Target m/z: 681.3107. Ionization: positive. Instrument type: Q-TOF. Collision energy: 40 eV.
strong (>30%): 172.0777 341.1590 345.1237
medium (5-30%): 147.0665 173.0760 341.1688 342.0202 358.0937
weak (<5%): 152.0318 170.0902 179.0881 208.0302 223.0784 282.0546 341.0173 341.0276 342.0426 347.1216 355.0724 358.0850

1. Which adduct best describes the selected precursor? [2M+H]+
2. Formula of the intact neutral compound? C18H20N4O3
3. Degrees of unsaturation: 11
4. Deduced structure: Cc1nnc(C2CN(C(=O)c3cc4c(C)c(C)ccc4[nH]3)CCO2)o1
